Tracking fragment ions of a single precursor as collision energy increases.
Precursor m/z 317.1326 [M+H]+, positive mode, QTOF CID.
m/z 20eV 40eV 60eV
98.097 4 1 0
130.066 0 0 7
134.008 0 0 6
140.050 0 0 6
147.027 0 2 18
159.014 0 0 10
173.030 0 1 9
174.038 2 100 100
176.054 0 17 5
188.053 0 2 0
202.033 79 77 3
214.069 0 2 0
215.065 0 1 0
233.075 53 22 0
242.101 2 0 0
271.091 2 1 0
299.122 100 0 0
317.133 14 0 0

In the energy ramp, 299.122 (C17H19N2OS+) starts as the base peak and 174.038 (C10H8NS+) ends as it.
fragments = 299.122 C17H19N2OS+, 233.075 C12H13N2OS+, 202.033 C11H8NOS+, 176.054 C10H10NS+, 174.038 C10H8NS+, 159.014 C9H5NS+
formula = C17H20N2O2S
smiles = Cc1csc(-c2cccc(C(=O)N(C)CC3(CO)CC3)c2)n1
